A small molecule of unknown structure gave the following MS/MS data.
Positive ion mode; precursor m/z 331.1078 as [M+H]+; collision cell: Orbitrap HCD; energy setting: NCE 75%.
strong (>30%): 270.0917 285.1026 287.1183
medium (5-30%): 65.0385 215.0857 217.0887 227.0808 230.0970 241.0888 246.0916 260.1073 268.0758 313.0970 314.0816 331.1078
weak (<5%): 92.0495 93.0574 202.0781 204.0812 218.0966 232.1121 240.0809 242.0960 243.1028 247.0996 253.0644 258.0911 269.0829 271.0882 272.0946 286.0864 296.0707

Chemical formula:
C20H14N2O3
Which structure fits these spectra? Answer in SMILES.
N=c1ccc2c(-c3ccccc3C(=O)O)c3ccc(N)cc3oc-2c1
Name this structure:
Rhodamine 110
